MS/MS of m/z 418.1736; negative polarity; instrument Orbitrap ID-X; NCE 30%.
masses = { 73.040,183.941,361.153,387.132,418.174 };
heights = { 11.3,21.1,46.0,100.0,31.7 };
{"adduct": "[M-H]-", "formula": "C22H24F3N3O2", "fragments": "387.132 C21H18F3N2O2-; 361.153 C20H20F3N2O-; 73.040 C2H5N2O-", "rdbe": "11", "smiles": "CNC(=O)N1CCCC(c2cccc(C(=O)NCc3ccc(C(F)(F)F)cc3)c2)C1", "name": "N-METHYL-3-[3-({[4-(TRIFLUOROMETHYL)PHENYL]METHYL}CARBAMOYL)PHENYL]PIPERIDINE-1-CARBOXAMIDE"}
